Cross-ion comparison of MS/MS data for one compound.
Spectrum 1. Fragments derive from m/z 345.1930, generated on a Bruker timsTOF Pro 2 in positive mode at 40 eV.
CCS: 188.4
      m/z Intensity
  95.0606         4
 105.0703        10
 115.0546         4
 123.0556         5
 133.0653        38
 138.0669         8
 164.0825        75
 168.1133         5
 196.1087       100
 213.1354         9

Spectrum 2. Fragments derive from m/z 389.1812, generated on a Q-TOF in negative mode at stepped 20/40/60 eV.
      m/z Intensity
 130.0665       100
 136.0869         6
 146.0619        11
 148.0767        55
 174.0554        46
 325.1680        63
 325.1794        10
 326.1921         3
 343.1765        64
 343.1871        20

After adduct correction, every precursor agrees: 344.1857 from 345.1930 as [M+H]+; 344.1830 from 389.1812 as [M+HCOO]-.
Formula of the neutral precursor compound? C18H24N4O3
Key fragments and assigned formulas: from the [M+H]+ precursor, 213.1354 C9H17N4O2+; 196.1087 C9H14N3O2+; 164.0825 C8H10N3O+; 133.0653 C9H9O+; 105.0703 C8H9+
Give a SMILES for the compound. c1cccc2c1CC(O)C2NC(=O)Nc1c(C)nn(CCOC)c1C
